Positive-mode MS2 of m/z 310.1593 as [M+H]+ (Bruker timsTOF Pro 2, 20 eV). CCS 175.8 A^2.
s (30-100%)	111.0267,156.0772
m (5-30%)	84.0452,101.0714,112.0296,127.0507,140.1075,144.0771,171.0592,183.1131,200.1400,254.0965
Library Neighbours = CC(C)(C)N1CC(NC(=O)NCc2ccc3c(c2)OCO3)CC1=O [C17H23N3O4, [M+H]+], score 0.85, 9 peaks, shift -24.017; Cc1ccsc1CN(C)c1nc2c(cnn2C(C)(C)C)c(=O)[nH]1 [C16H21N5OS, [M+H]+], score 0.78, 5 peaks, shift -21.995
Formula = C15H23N3O2S
Fragments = 156.0772 C6H10N3O2+, 127.0507 C5H7N2O2+, 111.0267 C6H7S+
Smiles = Cc1ccc(CNC(=O)NC2CC(=O)N(C(C)(C)C)C2)s1
